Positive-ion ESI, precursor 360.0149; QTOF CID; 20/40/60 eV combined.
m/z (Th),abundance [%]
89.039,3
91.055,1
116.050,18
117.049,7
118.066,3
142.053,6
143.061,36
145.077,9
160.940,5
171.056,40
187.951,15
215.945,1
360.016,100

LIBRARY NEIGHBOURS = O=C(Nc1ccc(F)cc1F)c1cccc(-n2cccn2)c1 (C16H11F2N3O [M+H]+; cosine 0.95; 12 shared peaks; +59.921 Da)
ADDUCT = [M+H]+
FORMULA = C16H11BrFN3O
FRAGMENTS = 187.951 C6H4BrFN+, 171.056 C10H7N2O+, 143.061 C9H7N2+
SMILES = O=C(Nc1ccc(Br)cc1F)c1cccc(-n2cccn2)c1
NAME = N-(4-bromo-2-fluorophenyl)-3-(1H-pyrazol-1-yl)benzamide
